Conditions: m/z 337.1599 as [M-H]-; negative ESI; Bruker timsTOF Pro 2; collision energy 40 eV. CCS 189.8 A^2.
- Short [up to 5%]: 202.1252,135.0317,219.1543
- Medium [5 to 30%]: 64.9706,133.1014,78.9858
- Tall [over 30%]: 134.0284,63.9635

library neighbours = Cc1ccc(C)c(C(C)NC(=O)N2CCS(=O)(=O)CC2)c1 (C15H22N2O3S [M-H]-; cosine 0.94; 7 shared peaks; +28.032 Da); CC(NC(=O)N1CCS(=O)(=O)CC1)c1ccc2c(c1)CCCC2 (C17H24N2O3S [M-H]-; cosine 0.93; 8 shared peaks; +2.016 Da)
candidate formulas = C17H26N2O3S (+2.3 ppm), C18H19FN6 (+4.9 ppm), C13H26N2O8 (-5.1 ppm); 44 CHNOPSFCl formulas within 10 ppm
formula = C17H26N2O3S
rdbe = 6
smiles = c1(C(C)(C)C)ccc(C(C)NC(=O)N2CCS(=O)(=O)CC2)cc1
name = N-[1-(4-tert-butylphenyl)ethyl]-1,1-dioxo-1lambda6-thiomorpholine-4-carboxamide
